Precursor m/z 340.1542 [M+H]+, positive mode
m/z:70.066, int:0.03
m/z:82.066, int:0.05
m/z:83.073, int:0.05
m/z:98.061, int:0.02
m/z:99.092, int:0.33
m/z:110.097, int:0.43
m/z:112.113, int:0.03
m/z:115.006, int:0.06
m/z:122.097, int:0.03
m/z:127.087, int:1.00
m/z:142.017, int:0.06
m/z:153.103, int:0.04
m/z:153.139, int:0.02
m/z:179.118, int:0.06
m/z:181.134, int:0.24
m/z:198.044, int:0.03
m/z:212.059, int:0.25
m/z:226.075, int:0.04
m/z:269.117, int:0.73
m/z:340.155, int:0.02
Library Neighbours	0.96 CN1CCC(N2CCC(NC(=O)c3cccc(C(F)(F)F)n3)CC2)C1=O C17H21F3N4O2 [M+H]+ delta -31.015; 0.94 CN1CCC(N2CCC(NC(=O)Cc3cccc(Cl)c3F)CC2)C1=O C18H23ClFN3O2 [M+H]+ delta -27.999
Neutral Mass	339.1462
Formula	C15H22ClN5O2
Name	2-(4-chloro-1H-pyrazol-1-yl)-N-[1-(1-methyl-2-oxopyrrolidin-3-yl)piperidin-4-yl]acetamide
Smiles	CN1CCC(N2CCC(NC(=O)Cn3cc(Cl)cn3)CC2)C1=O
Instrument	Bruker timsTOF Pro 2
Collision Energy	40 eV
Ccs	183.1
